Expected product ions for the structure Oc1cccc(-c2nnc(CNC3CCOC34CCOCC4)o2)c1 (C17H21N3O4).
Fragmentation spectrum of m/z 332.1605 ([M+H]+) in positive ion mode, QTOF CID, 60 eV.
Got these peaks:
| m/z | rel. int. |
|---|---|
| 65.038 | 92 |
| 67.054 | 157 |
| 77.038 | 231 |
| 79.054 | 87 |
| 81.069 | 74 |
| 82.065 | 168 |
| 91.054 | 210 |
| 93.034 | 438 |
| 93.057 | 80 |
| 93.070 | 74 |
| 94.065 | 83 |
| 95.050 | 186 |
| 95.086 | 76 |
| 96.081 | 233 |
| 108.081 | 528 |
| 120.045 | 173 |
| 121.028 | 999 |
| 125.084 | 157 |
| 126.091 | 112 |
| 163.051 | 486 |
CCS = 181.7
